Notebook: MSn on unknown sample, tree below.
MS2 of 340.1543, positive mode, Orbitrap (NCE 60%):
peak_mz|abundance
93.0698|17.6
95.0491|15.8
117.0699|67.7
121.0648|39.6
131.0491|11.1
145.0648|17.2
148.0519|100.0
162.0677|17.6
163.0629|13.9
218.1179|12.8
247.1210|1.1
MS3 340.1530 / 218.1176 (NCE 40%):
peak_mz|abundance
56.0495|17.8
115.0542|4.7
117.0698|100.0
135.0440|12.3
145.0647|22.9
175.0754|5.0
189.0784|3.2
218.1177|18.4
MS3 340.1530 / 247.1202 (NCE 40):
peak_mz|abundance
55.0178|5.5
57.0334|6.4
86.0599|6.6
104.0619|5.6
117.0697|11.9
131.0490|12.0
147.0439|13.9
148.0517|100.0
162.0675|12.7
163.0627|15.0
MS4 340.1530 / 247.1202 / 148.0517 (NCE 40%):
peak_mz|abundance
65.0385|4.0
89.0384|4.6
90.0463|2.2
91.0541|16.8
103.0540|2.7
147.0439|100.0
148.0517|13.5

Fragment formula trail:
C20H22NO4+, minus C7H6O2 gives C13H16NO2+
C20H22NO4+, minus C6H5O gives C14H17NO3+, minus C5H9NO gives C9H8O2+
1. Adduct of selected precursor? [M+H]+
2. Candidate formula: C20H21NO4
3. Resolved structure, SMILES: CC(Oc1ccccc1)C(=O)N1CCC(c2ccc3c(c2)OCO3)C1
